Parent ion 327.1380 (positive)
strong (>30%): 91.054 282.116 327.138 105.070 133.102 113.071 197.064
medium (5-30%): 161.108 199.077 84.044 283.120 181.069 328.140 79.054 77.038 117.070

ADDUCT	[M+H]+
FORMULA	C15H22N2O4S
FRAGMENTS	282.116 C14H20NO3S+, 105.070 C8H9+, 91.054 C7H7+
NEUTRAL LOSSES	CH3NO (formamide (or NH3 + CO)) to 282.116
SMILES	CCC(C)c1ccc(S(=O)(=O)N2CCC(O)(C(N)=O)C2)cc1
NAME	1-[4-(butan-2-yl)benzenesulfonyl]-3-hydroxypyrrolidine-3-carboxamide
INSTRUMENT	Bruker timsTOF Pro 2
COLLISION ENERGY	20/40/60 eV combined
CCS	177.1
